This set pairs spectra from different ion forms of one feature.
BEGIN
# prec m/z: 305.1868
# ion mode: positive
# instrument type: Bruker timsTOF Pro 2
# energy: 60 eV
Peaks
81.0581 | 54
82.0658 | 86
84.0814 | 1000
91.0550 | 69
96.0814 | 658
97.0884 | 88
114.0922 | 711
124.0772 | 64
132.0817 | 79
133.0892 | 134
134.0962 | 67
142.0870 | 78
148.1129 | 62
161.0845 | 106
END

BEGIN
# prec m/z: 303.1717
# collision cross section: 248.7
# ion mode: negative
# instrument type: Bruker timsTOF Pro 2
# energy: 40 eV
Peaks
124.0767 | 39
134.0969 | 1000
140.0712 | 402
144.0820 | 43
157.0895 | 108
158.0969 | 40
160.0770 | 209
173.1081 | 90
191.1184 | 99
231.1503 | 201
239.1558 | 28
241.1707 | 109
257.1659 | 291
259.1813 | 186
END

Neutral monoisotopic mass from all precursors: 304.1795 from 305.1868 as [M+H]+; 304.1790 from 303.1717 as [M-H]-.
1. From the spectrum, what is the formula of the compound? C17H24N2O3
2. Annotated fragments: from the [M-H]- precursor, 257.1659 C16H21N2O-, 231.1503 C14H19N2O-, 160.0770 C10H10NO-, 140.0712 C7H10NO2-, 134.0969 C9H12N-
3. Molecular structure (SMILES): C1CCC(C)(C(=O)O)N1CC(=O)Nc1c(C)cc(C)cc1C
